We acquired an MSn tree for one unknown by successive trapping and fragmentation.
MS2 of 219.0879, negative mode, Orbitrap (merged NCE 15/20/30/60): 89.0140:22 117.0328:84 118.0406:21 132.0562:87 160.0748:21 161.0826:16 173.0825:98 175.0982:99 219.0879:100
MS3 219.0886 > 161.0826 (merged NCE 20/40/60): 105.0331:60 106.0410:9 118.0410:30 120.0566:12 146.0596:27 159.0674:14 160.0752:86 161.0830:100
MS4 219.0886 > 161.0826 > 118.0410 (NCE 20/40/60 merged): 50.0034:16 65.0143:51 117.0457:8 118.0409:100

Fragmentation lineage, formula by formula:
C10H11N4O2- -(C2H2O2)-> C8H9N4- -(C2H5N)-> C6H4N3-
adduct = [M-H]-
formula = C10H12N4O2
smiles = Cc1nn(C)cc1-c1ccn(CC(=O)O)n1
